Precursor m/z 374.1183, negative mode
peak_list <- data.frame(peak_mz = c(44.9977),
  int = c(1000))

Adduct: [M+HCOO]-
Candidate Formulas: C8H21FN7O2PS (+0.6 ppm), C17H19N3O2S (+0.9 ppm), C13H22ClF2NO4 (-1.4 ppm), C14H17F2N3O4 (+4.2 ppm), C11H22Cl2FN5O (+4.7 ppm); 26 CHNOPSFCl formulas within 5 ppm
Formula: C17H19N3O2S
Smiles: Cn1cc(C(O)CNC(=O)NCc2cccs2)c2ccccc21
Instrument: Orbitrap ID-X
Collision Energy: NCE 60%
